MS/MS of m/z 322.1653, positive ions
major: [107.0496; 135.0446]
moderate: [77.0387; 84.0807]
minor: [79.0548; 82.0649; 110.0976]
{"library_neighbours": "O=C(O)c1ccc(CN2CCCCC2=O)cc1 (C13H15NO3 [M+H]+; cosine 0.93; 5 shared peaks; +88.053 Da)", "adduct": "[M+H]+", "candidate_formulas": "C17H23NO5 (+1.2 ppm), C18H27NS2 (-1.5 ppm), C11H24N5O4P (+4.5 ppm), C15H20FN5O2 (-6.5 ppm), C10H23F4N5S (-9.4 ppm); 27 CHNOPSFCl formulas within 10 ppm", "formula": "C17H23NO5", "diagnostic_ions": "77.0387 = phenyl", "smiles": "COCC1CN(C(=O)Cc2ccc(C(=O)O)cc2)CC(C)(C)O1", "instrument": "Bruker timsTOF Pro 2", "collision_energy": "60 eV", "ccs": "181.0"}
